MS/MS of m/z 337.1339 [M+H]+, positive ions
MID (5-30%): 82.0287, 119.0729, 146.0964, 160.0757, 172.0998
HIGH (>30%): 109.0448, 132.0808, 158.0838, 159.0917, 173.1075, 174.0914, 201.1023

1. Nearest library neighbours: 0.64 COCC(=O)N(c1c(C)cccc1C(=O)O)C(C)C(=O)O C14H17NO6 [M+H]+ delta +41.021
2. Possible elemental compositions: C15H18ClFN6 (+0.2 ppm), C10H15F3N8O2 (-1.1 ppm), C13H25N2O4PS (-1.9 ppm), C20H17FN2O2 (-2.3 ppm), C11H20N4O8 (-4.4 ppm); 32 CHNOPSFCl formulas within 5 ppm
3. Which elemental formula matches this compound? C20H17FN2O2
4. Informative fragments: 109.0448 = fluorobenzyl
5. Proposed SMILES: Cc1cc(-c2ccc3c(c2)CCN3C(=O)Cc2ccc(F)cc2)on1
6. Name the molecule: 2-(4-FLUOROPHENYL)-1-[5-(3-METHYL-1,2-OXAZOL-5-YL)-2,3-DIHYDRO-1H-INDOL-1-YL]ETHAN-1-ONE
7. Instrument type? Orbitrap ID-X
8. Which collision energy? NCE 45
